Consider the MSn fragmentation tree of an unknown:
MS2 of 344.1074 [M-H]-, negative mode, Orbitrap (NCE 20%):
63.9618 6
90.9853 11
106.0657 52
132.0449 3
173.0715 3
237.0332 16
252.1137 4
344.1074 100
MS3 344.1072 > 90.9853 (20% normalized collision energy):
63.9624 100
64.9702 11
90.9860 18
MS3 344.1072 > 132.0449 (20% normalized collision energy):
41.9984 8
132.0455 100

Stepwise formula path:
C17H18N3O3S- -(C15H15N3O)-> C2H3O2S-
C17H18N3O3S- -(C9H12N2O2S)-> C8H6NO-
Formula: C17H19N3O3S
Smiles: Cc1ccc(CC(=O)Nc2cccc(N3CCCS3(=O)=O)c2)cn1
